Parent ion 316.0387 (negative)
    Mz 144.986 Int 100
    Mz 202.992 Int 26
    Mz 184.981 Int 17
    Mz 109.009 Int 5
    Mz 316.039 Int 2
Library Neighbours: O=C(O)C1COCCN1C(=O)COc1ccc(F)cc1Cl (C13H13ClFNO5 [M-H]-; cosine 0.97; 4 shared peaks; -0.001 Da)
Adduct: [M-H]-
Formula: C13H13ClFNO5
Fragments: 184.981 C8H3ClFO2-; 144.986 C6H3ClFO-
Groups: carboxylic acid, amide, benzene ring, morpholine, aryl fluoride, aryl chloride
Smiles: O=C(COc1ccc(F)c(Cl)c1)N1CCOCC1C(=O)O
Name: 4-[2-(3-chloro-4-fluorophenoxy)acetyl]morpholine-3-carboxylic acid
Instrument: Bruker timsTOF Pro 2
Collision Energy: stepped 20/40/60 eV
Ccs: 168.9
